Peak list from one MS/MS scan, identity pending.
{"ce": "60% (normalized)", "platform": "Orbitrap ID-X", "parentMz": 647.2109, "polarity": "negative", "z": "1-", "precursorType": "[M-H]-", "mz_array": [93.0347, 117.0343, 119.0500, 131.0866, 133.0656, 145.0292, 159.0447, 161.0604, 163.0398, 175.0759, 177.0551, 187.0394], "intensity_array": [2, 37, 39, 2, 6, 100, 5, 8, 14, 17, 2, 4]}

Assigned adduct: [M-H]-. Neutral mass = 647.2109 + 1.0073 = 648.2182 Da.
At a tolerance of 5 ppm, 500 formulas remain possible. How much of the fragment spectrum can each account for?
C39H36O7S 0.0 ppm, 100%
C33H35F3O10 -0.1 ppm, 100%
C28H41O15P -0.2 ppm, 100%
C35H36O12 -3.9 ppm, 100%
Coverage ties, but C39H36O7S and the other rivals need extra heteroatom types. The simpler C35H36O12 is right (-3.9 ppm; RDBE 18).
What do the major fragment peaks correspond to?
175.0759 C11H11O2-, loss of C24H24O10
163.0398 C9H7O3-, loss of C26H28O9; coumarate
161.0604 C10H9O2-, loss of C25H26O10
145.0292 C9H5O2-, loss of C26H30O10
133.0656 C9H9O-, loss of C26H26O11
119.0500 C8H7O-, loss of C27H28O11
117.0343 C8H5O-, loss of C27H30O11
The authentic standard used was feroxin B, C35H36O12, SMILES CC1CC(OC2OC(COC(=O)C=Cc3ccc(O)cc3)C(OC(=O)C=Cc3ccc(O)cc3)C(O)C2O)Cc2cc(O)cc(O)c21.
